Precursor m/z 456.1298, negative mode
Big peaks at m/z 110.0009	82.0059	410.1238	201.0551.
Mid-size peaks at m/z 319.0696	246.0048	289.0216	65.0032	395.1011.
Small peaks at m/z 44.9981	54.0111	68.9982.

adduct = [M+HCOO]-
neutral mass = 411.1318
formula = C22H21NO7
precursor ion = C23H22NO9-
smiles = c1(NC(=O)c2cc(=O)c(OCc3ccccc3)co2)cc(OC)c(OC)c(OC)c1
instrument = Orbitrap ID-X, MSn scans merged into one pseudo-MS2
collision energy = NCE 20/30/40/60 merged
